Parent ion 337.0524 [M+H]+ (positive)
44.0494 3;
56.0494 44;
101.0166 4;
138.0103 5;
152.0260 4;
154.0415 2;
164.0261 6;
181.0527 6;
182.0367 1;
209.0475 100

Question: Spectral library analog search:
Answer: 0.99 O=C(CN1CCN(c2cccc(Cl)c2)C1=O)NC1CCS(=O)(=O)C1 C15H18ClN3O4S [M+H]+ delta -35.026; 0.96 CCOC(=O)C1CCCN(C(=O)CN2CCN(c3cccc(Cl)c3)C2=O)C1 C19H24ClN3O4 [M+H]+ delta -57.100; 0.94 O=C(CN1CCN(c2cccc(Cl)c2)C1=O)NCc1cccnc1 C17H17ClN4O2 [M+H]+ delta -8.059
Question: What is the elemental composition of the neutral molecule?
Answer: C14H13ClN4O2S
Question: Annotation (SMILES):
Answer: O=C(CN1CCN(c2cccc(Cl)c2)C1=O)Nc1nccs1
Question: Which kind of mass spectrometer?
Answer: Orbitrap ID-X
Question: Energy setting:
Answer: 60% (normalized)
